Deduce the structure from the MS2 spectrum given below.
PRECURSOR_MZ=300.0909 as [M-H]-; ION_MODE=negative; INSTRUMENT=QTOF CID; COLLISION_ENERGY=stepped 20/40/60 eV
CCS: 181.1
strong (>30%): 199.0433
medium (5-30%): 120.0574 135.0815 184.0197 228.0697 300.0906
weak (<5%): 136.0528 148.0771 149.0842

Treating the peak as [M-H]- leaves a neutral of 300.0909 + 1.0073 = 301.0982 Da.
Accurate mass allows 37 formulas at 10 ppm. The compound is C13H19NO5S (-0.7 ppm, 5 rings plus double bonds).
Main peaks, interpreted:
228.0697 C10H14NO3S-, loss of C3H4O2
199.0433 C9H11O3S-, loss of C4H7NO2
184.0197 C8H8O3S-, loss of C5H10NO2
135.0815 C9H11O-, loss of C4H7NO4S
120.0574 C8H8O-, loss of C5H10NO4S
Matched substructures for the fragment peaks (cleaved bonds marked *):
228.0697 *N(C)S(=O)(=O)c1cc(C)c(OC)cc1C
199.0433 *S(=O)(=O)c1cc(C)c(OC)cc1C
135.0815 *c1cc(C)c(OC)cc1C
Structure: N(C)(C(C)C(=O)O)S(=O)(=O)c1cc(C)c(OC)cc1C (C13H19NO5S).
